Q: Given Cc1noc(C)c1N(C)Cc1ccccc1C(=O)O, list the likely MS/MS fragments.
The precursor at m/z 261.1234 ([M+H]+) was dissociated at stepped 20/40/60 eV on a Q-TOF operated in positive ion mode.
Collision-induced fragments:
MINOR [up to 5%]:
91.055 [C7H7+] 127.086 [C6H11N2O+] 128.094
MODERATE [5 to 30%]:
79.055 [C6H7+] 85.053 86.060 125.071 [C6H9N2O+] 126.079 [C6H10N2O+] 133.029 [C8H5O2+] 160.076 202.087 220.097 261.124 [C14H17N2O3+]
MAJOR [over 30%]:
77.039 [C6H5+] 135.044 [C8H7O2+]
CCS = 153.6
